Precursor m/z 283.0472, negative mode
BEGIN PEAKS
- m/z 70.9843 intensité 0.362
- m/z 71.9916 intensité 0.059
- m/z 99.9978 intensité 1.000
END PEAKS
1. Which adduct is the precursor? [M-H]-
2. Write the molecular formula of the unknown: C11H10F2N4OS
3. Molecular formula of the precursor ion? C11H9F2N4OS-
4. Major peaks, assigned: 99.9978 C2H2N3S-
5. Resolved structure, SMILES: O=C(NCCc1cc(F)cc(F)c1)Nc1cnns1
6. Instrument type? Bruker timsTOF Pro 2
7. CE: 20/40/60 eV combined
8. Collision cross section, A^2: 161.8
